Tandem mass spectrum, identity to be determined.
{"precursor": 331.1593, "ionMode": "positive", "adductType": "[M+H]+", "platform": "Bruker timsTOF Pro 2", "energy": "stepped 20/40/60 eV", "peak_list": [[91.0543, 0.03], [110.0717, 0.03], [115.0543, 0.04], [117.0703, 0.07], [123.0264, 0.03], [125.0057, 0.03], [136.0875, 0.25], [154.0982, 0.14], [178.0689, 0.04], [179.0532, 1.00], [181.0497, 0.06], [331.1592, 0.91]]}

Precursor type [M+H]+; M(neutral) = 331.1593 - 1.0073 = 330.1520 Da.
46 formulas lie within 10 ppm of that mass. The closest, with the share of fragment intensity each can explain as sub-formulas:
C14H23FN4O2S -1.7 ppm, 97%
C17H22N4OS +1.8 ppm, 97%
C15H27N2O2PS -3.2 ppm, 72%
C16H26O5S +5.8 ppm, 71%
C14H26N4OS2 -8.4 ppm, 94%
Tied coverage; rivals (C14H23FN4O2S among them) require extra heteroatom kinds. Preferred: C17H22N4OS, +1.8 ppm, RDBE 9.
Sub-formulas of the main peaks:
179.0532 C10H11OS+, loss of C7H12N4
178.0689 C10H12NS+, loss of C7H11N3O
136.0875 C7H10N3+, loss of C10H13NOS
125.0057 C6H5OS+, loss of C11H18N4
110.0717 C5H8N3+, loss of C12H15NOS
Final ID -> Cc1nnc2n1CC(NC(=O)c1cc3c(s1)CCCCC3)CC2 | C17H22N4OS
